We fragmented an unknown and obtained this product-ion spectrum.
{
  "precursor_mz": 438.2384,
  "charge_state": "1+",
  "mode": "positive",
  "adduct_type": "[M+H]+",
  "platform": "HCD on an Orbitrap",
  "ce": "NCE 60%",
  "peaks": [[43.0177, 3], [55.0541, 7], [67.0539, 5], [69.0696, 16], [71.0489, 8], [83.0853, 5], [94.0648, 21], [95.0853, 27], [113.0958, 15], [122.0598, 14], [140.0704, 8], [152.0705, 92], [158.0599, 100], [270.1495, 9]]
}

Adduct [M+H]+ -> M = 438.2384 - 1.0073 = 437.2311 Da
We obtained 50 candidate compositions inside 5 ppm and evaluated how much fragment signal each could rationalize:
C25H31N3O4 -0.8 ppm, 97%
C20H32ClN7O2 +1.2 ppm, 100%
C19H32N7O3P +1.6 ppm, 100%
C18H31N9O2S -2.3 ppm, 100%
Equal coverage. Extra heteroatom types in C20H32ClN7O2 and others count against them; C25H31N3O4 stands (-0.8 ppm, RDBE 12).
With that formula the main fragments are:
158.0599 C10H8NO+, loss of C15H24N2O3
152.0705 C8H10NO2+, loss of C17H22N2O2
95.0853 C7H11+, loss of C18H21N3O4
94.0648 C6H8N+, loss of C19H24N2O4
69.0696 C5H9+, loss of C20H23N3O4
Structure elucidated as COc1cc(C)[nH]c(=O)c1CNC(=O)c1c(C)n(C(C)C2CCOCC2)c2ccccc12; its formula is C25H31N3O4.
